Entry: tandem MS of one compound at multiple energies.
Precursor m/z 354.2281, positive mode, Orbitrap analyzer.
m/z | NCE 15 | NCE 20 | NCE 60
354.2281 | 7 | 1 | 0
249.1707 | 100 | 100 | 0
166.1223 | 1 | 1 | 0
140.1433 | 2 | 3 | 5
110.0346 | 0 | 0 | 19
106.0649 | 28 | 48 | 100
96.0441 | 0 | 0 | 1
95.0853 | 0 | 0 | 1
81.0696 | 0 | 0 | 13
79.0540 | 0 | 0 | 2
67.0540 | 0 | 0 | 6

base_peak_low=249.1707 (C13H21N4O+); base_peak_high=106.0649 (C7H8N+)
Adduct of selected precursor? [M+H]+. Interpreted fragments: 249.1707 C13H21N4O+; 110.0346 C4H4N3O+; 106.0649 C7H8N+; 81.0696 C6H9+. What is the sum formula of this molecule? C20H27N5O. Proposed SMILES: CC1CCN(C(=O)Nc2ccn(CCc3ccncc3)n2)CC12CCC2.
